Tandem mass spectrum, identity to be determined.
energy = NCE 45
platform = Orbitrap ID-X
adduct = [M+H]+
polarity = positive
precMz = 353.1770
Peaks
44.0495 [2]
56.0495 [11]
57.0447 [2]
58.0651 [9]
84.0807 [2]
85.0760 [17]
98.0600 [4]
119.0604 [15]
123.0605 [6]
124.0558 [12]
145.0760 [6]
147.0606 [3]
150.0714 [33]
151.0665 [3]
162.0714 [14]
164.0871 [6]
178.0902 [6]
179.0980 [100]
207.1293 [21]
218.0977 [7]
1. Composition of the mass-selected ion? C20H22FN4O+
2. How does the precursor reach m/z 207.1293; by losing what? C8H6N2O
3. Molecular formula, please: C20H21FN4O
4. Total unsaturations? 12
5. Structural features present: amide; secondary amine; benzene ring; piperazine; imidazole; aryl fluoride
6. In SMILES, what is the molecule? CC(C(=O)N1CCNC(c2cccc(F)c2)C1)n1cnc2ccccc21
